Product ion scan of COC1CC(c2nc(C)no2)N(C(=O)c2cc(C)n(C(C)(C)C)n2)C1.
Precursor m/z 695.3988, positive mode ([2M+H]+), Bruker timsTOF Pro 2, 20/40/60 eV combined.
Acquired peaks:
# TALL
208.108 [C10H14N3O2+],292.141 [C13H18N5O3+],348.203 [C17H26N5O3+]
# SHORT
109.040 [C5H5N2O+],165.104 [C9H13N2O+]
CCS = 256.3
